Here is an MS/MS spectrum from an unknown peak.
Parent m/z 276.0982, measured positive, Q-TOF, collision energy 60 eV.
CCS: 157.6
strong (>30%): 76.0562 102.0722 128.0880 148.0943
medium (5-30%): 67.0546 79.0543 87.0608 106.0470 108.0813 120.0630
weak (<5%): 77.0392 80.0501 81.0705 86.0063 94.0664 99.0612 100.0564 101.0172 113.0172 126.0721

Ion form [M+H]+; neutral M computed as 276.0982 - 1.0073 = 275.0909.
28 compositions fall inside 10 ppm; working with C11H15F2N3OS (+1.9 ppm; RDBE 5).
Main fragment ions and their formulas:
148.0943 C7H12F2N+, loss of C4H4N2OS
128.0880 C7H11FN+, loss of C4H5FN2OS
120.0630 C5H8F2N+, loss of C6H8N2OS
102.0722 C5H9FN+, loss of C6H7FN2OS
87.0608 C5H8F+, loss of C6H8FN3OS
79.0543 C6H7+, loss of C5H9F2N3OS
67.0546 C5H7+, loss of C6H9F2N3OS
Product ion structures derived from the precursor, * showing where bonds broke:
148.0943 *CN1CCC(F)(F)C(C)C1
120.0630 *C1CN(*)CCC1(F)F
So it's CC1CN(CC(=O)Nc2nccs2)CCC1(F)F, which fits C11H15F2N3OS.
